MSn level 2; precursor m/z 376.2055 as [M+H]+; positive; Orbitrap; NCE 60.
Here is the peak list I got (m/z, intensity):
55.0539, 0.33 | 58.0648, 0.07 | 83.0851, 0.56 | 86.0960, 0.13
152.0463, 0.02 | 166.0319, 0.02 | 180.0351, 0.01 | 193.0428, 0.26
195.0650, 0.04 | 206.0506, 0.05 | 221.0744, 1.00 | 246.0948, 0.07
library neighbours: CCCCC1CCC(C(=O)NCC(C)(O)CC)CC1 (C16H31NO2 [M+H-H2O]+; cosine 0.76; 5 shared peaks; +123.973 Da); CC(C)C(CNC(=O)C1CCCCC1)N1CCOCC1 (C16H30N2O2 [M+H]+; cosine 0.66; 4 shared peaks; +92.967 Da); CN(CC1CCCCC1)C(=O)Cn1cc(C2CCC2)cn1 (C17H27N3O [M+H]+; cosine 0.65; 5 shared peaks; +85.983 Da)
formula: C20H29N3O2S
fragments: 221.0744 C11H13N2OS+, 206.0506 C10H10N2OS+, 193.0428 C9H9N2OS+, 86.0960 C5H12N+, 83.0851 C6H11+, 58.0648 C3H8N+, 55.0539 C4H7+
smiles: c1cc(OC)cc2nc(N(CCCN(C)C)C(=O)C3CCCCC3)sc12
